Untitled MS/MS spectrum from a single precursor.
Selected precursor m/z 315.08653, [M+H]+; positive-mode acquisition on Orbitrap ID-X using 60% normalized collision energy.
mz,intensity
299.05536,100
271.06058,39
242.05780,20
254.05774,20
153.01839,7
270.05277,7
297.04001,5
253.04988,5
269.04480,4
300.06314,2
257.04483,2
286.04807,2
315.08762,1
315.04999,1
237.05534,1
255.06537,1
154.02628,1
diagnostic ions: 153.01839 = flavonoid A-ring RDA ion (1,3A+)
formula: C17H14O6
rdbe: 11
class: O-methylated flavonoids
name: 4'-METHYLCHRYSOERIOL
smiles: COc1ccc(-c2cc(=O)c3c(O)cc(O)cc3o2)cc1OC
main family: Asteraceae
